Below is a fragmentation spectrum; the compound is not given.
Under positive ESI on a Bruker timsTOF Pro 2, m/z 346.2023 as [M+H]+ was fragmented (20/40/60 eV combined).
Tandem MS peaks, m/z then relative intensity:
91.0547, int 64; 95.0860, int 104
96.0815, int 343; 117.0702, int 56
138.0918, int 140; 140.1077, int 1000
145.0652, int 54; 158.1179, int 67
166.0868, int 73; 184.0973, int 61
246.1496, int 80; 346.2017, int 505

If [M+H]+ is correct, the neutral compound is 346.2023 - 1.0073 = 345.1950 Da.
10 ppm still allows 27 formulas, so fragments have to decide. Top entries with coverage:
C13H27N7O2S +1.0 ppm, 94%
C20H27NO4 +2.9 ppm, 100%
C14H28N5O3P +5.9 ppm, 97%
C13H24FN7O3 +7.4 ppm, 97%
Coverage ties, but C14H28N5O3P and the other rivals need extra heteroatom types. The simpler C20H27NO4 is right (+2.9 ppm; RDBE 8).
How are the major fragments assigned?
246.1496 C15H20NO2+, loss of C5H8O2
140.1077 C8H14NO+, loss of C12H14O3
138.0918 C8H12NO+, loss of C12H16O3
96.0815 C6H10N+, loss of C14H18O4
95.0860 C7H11+, loss of C13H17NO4
Which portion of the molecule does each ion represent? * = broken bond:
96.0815 *CC1CCCN(*)C1
Taken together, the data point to O=C(C1CCCOC1c1ccccc1)N1CCCC(CCC(=O)O)C1 (C20H27NO4).
Note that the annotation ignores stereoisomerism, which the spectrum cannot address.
